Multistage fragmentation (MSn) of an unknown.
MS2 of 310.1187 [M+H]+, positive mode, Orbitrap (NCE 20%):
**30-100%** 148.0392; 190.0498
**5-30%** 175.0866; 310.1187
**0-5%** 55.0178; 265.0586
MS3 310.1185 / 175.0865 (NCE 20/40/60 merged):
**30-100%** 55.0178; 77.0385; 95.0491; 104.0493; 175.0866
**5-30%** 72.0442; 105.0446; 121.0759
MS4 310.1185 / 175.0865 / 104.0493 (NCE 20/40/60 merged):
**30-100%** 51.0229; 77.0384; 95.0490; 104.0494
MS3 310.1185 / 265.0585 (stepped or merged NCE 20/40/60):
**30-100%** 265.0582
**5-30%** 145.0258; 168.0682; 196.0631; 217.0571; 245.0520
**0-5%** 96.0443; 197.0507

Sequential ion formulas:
C17H16N3O3+, minus C7H5NO2 gives C10H11N2O+, minus C3H5NO gives C7H6N+
formula	C17H15N3O3
smiles	c1ccccc1C=NNC(=O)CCn1c(=O)oc2ccccc21
